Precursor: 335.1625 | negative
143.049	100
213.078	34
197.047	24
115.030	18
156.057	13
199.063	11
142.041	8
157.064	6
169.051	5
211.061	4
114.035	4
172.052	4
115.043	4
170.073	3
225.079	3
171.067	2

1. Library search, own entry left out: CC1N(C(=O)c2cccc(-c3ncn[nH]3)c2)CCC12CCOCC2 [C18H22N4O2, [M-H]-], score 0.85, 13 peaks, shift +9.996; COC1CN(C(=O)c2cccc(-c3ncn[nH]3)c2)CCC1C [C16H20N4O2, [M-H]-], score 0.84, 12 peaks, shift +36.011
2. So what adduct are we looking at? [M-H]-
3. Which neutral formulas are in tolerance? C18H20N6O (-0.2 ppm), C15H29FN2OS2 (-2.3 ppm), C17H24F4O2 (-4.4 ppm), C11H25N6O4P (+6.8 ppm), C18H25FN2OS (+7.8 ppm); 39 CHNOPSFCl formulas within 10 ppm
4. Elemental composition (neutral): C18H20N6O
5. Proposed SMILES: Cn1nccc1C1CCCN(C(=O)c2cccc(-c3ncn[nH]3)c2)C1
6. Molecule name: 3-(1-methyl-1H-pyrazol-5-yl)-1-[3-(1H-1,2,4-triazol-5-yl)benzoyl]piperidine
7. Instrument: Bruker timsTOF Pro 2
8. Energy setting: 60 eV
9. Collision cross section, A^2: 180.5
